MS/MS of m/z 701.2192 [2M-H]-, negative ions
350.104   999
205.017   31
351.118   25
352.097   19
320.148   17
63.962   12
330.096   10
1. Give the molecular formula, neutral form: C15H20F3NO3S
2. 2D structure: Cc1ccc(S(=O)(=O)NC2CCC(CO)CC2)cc1C(F)(F)F
3. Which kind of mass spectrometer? Bruker timsTOF Pro 2
4. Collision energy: stepped 20/40/60 eV
5. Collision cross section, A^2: 256.6
